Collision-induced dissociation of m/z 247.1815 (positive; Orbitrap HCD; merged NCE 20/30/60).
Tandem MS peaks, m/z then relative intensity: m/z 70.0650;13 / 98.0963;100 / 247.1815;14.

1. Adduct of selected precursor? [M+H]+
2. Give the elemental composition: C15H22N2O
3. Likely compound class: Piperidines / Piperidinecarboxylic acids and derivatives
4. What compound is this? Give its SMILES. Cc1cccc(C)c1NC(=O)C1CCCCN1C
5. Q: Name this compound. mepivacaine
